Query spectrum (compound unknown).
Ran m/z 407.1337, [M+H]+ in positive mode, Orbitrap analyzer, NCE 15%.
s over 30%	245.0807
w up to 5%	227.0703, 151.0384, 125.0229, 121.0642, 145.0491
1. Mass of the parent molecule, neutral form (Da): 406.1264
2. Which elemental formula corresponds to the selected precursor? C20H23O9+
3. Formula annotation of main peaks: 245.0807 C14H13O4+
4. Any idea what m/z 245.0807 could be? C14H13O4+
5. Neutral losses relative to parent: C6H10O5 (an anhydrohexose) to 245.0807
6. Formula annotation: C20H22O9
7. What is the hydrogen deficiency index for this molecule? 10
8. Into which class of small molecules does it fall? Stilbene glycosides
9. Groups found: phenol; alcohol; glycoside; benzene ring
10. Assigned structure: OCC1OC(Oc2c(O)cc(O)cc2C=Cc2ccc(O)cc2)C(O)C(O)C1O
